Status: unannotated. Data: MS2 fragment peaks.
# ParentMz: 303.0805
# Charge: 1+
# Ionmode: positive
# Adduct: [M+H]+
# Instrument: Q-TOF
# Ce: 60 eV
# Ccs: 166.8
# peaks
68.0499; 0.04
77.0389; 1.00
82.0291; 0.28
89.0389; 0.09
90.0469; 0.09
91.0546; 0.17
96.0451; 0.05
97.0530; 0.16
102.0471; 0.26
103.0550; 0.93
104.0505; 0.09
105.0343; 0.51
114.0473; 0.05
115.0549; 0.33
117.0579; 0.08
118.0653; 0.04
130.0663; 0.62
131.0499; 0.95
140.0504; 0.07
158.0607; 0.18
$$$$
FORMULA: C15H14N2O3S
SMILES: Cc1cc(CS(=O)Cc2cc(-c3ccccc3)on2)no1
